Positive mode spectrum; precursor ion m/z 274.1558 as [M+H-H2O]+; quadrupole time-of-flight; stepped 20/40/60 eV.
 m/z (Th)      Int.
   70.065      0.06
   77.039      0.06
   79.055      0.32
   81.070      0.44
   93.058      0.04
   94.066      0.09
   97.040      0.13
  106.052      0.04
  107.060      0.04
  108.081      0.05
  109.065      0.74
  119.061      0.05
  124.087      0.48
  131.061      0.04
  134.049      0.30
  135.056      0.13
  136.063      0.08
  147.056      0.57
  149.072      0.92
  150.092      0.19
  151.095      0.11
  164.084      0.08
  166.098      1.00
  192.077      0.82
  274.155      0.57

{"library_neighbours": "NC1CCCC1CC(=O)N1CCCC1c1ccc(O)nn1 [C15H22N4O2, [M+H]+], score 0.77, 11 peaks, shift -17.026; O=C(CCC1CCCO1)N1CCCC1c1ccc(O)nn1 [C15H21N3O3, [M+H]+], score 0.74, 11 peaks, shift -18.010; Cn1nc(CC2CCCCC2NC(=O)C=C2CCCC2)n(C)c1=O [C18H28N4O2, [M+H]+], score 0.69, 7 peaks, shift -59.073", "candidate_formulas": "C15H21N3O3 (+2.7 ppm), C13H26NO4P (-2.9 ppm), C9H22N7O2P (+6.3 ppm), C15H21F4N (-6.6 ppm), C8H18FN9O2 (+8.0 ppm); 15 CHNOPSFCl formulas within 10 ppm", "formula": "C15H21N3O3", "fragments": "192.077 C9H10N3O2+, 166.098 C8H12N3O+, 149.072 C8H9N2O+, 147.056 C8H7N2O+, 109.065 C7H9O+", "groups": "amide; alcohol; pyrrolidine", "smiles": "CC(O)(CC(=O)N1CCCC1c1ccc(O)nn1)C1CC1", "name": "3-cyclopropyl-3-hydroxy-1-[2-(6-hydroxypyridazin-3-yl)pyrrolidin-1-yl]butan-1-one"}
